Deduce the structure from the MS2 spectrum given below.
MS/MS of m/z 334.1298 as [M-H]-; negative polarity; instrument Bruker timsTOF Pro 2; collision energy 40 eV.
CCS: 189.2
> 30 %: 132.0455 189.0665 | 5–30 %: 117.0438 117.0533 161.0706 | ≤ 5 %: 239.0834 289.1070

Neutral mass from [M-H]-: 334.1298 + 1.0073 = 335.1371 Da.
Formula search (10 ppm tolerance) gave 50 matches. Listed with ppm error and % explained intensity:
C13H17F4N5O +0.5 ppm, 100%
C10H21N7O4S -1.5 ppm, 100%
C18H17N5O2 -3.4 ppm, 100%
C9H19FN9O2P -3.8 ppm, 100%
C10H19ClFN9O -4.3 ppm, 100%
Result: C18H17N5O2 (-3.4 ppm, RDBE 13). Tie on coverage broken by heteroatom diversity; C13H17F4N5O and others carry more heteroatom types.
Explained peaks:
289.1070 C17H13N4O-, loss of formamide (or NH3 + CO) (CH3NO)
239.0834 C14H11N2O2-, loss of C4H5N3
189.0665 C10H9N2O2-, loss of C8H7N3
161.0706 C9H9N2O-, loss of C9H7N3O
132.0455 C8H6NO-, loss of C10H10N4O
Fragment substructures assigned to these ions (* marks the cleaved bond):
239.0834 *C(=O)c1cccc(NC(=O)c2cc(*)ccn2)c1C
189.0665 *C(=O)Nc1cccc(C(=O)NC)c1C
161.0706 *Nc1cccc(C(=O)NC)c1C
It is N-[2-methyl-3-(methylcarbamoyl)phenyl]-4-(1H-pyrazol-1-yl)pyridine-2-carboxamide, C18H17N5O2; SMILES string CNC(=O)c1cccc(NC(=O)c2cc(-n3cccn3)ccn2)c1C.
